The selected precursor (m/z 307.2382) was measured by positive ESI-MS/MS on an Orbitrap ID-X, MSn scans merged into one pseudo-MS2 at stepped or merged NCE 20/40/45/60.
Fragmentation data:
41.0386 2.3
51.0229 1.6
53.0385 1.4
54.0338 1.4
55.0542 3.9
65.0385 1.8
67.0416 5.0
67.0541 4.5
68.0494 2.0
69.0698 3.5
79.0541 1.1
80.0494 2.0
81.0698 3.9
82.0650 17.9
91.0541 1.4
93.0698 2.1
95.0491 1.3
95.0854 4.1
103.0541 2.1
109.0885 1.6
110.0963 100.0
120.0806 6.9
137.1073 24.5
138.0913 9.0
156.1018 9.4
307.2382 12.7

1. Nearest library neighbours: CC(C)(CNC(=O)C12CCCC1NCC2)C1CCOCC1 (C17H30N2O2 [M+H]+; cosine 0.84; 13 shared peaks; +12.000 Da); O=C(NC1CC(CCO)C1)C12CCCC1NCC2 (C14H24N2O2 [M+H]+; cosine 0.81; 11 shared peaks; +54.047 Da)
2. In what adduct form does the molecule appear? [M+H]+
3. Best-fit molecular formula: C18H30N2O2
4. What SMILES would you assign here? O=C(NC1CCC2(CCOCC2)CC1)C12CCCC1NCC2
5. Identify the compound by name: rac-(3aR,6aS)-N-{3-oxaspiro[5.5]undecan-9-yl}-octahydrocyclopenta[b]pyrrole-3a-carboxamide
